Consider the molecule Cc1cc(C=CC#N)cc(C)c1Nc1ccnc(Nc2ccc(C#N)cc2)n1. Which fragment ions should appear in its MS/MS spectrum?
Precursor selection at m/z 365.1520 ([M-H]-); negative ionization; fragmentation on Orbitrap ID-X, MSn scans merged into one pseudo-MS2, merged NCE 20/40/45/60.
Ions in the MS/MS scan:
Small (<5%): 64.0191; 117.0456; 196.0875; 247.0979
Medium (5-30%): 115.0300; 41.0143
Large (>30%): 142.0408; 365.1501
